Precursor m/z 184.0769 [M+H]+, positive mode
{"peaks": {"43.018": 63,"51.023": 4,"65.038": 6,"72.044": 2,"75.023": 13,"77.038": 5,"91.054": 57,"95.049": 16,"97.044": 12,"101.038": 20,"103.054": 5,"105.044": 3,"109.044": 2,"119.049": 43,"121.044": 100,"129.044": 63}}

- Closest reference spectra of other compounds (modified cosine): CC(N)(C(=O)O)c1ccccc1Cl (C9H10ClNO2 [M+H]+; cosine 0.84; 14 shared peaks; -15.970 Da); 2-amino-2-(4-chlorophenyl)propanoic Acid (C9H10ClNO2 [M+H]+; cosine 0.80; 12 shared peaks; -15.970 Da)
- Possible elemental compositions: C9H10FNO2 (+0.4 ppm)
- Formula: C9H10FNO2
- Ion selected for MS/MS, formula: C9H11FNO2+
- Annotated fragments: 121.044 C8H6F+; 119.049 C8H7O+; 43.018 C2H3O+
- Substance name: 2-amino-2-(2-fluorophenyl)propanoic Acid
- Elucidated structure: CC(N)(C(=O)O)c1ccccc1F
- MS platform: Orbitrap ID-X
- Energy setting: 60% (normalized)
